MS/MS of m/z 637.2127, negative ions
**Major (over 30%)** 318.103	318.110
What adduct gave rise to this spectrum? [2M-H]-
Molecule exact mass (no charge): 319.1103
What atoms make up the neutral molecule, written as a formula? C14H17N5O2S
Instrument: Bruker timsTOF Pro 2
Collision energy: 20 eV
Collision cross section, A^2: 249.4
